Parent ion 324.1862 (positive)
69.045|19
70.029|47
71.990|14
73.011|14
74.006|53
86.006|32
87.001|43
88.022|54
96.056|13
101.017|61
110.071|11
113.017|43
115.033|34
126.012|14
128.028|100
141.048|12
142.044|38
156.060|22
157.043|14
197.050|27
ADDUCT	[M+H]+
NEUTRAL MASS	323.1780
FORMULA	C15H25N5OS
PRECURSOR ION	C15H26N5OS+
FRAGMENTS	128.028 C4H6N3S+; 101.017 C3H5N2S+; 70.029 C3H4NO+
SMILES	C1C(CCC)C1NC(=O)N1CCCN(c2nc(C)ns2)CC1
INSTRUMENT	Bruker timsTOF Pro 2
COLLISION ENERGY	60 eV
CCS	173.7
